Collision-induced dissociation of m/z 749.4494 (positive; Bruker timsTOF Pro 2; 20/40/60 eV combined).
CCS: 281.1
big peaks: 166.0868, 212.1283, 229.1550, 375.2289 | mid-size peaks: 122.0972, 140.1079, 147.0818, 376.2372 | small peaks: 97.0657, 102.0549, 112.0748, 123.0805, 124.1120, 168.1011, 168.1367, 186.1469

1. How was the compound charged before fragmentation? [2M+H]+
2. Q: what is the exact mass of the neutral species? 374.2206
3. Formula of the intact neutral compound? C21H30N2O4
4. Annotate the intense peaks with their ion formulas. 375.2289 C21H31N2O4+; 229.1550 C11H21N2O3+; 212.1283 C11H18NO3+; 166.0868 C9H12NO2+; 147.0818 C10H11O+
5. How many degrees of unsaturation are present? 8
6. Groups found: alcohol; urea; benzene ring; piperidine
7. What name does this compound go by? N-(6,7-dimethyl-2,3-dihydro-1-benzofuran-3-yl)-1-ethoxy-3-hydroxy-7-azaspiro[3.5]nonane-7-carboxamide
8. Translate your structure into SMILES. CCOC1CC(O)C12CCN(C(=O)NC1COc3c1ccc(C)c3C)CC2
